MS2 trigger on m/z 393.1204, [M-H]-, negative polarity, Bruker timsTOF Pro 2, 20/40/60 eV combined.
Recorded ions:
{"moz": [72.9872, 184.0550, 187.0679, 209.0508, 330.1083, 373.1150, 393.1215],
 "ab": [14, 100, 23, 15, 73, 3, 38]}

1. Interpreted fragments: 330.1083 C17H17FN3OS-; 187.0679 C11H8FN2-; 184.0550 C7H10N3OS-
2. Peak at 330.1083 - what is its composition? C17H17FN3OS-
3. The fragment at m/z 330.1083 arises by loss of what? CH2FNO
4. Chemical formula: C18H20F2N4O2S
5. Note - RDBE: 10
6. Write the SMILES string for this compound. O=C(Nc1nnc(C2CCOCC2)s1)NC1(c2ccc(F)cc2F)CCC1
